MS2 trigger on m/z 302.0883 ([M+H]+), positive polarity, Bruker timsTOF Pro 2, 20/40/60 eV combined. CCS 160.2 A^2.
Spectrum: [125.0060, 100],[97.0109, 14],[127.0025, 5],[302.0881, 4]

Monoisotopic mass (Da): 301.0806
Possible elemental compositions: C13H19NO3S2 (+1.3 ppm), C11H16FN5S2 (-6.9 ppm), C12H22Cl2FNS (-7.9 ppm); 41 CHNOPSFCl formulas within 10 ppm
What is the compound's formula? C13H19NO3S2
What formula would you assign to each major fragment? 125.0060 C6H5OS+; 97.0109 C5H5S+
Name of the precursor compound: N-(2-methanesulfonylcyclopentyl)-N,4-dimethylthiophene-3-carboxamide
Structure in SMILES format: Cc1cscc1C(=O)N(C)C1CCCC1S(C)(=O)=O
